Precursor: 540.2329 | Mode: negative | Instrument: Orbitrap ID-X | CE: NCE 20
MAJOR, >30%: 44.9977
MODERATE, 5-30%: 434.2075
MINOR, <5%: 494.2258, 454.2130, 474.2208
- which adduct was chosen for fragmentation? [M+HCOO]-
- Give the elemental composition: C25H32F3N3O4
- Propose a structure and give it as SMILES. C1Cc2cc(CC(C)NCCOc3ccccc3OCC(F)(F)F)cc(C(N)=O)c2N1CCCO
- Chemical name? Silodosin
